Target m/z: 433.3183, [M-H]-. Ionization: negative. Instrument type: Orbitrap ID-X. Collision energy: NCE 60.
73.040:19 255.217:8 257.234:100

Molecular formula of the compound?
C24H42N4O3
Name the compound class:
Carboxylic acids and derivatives / Amino acids, peptides, and analogues
Give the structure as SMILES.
c1(CC(NC(=O)CCC)C(=O)NCCCCCCCNCCCCN)ccc(O)cc1
Name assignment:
Philanthotoxin-74
